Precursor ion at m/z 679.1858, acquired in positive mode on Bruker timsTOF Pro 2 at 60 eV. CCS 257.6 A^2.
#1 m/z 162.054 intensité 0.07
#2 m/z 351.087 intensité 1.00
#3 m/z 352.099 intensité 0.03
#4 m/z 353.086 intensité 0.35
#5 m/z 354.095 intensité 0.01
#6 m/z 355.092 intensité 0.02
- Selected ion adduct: [2M+Na]+
- What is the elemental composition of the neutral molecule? C18H17ClN2O2
- Top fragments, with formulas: 351.087 C18H17ClN2NaO2+
- Functional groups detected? amide; benzene ring; pyridine; aryl chloride
- Identify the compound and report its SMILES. CC1Cc2cc(Cl)ccc2N1C(=O)c1cccn(C2CC2)c1=O
- Name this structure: 3-(5-chloro-2-methyl-2,3-dihydro-1H-indole-1-carbonyl)-1-cyclopropyl-1,2-dihydropyridin-2-one
